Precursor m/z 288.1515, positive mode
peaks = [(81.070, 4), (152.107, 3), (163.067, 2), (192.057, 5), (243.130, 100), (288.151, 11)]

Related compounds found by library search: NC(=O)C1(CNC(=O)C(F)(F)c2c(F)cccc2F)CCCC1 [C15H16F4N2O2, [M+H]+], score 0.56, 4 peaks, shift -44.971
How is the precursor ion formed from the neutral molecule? [M+H]+
Neutral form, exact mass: 287.1434
Formula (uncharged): C16H18FN3O
Neutral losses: CH3NO (formamide (or NH3 + CO)) to 243.130
Ring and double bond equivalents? 9
Molecular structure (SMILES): N#Cc1c(F)cccc1N1C(C(N)=O)CC2CCCCC21
MS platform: Bruker timsTOF Pro 2
Energy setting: 20 eV
Collision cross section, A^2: 163.5
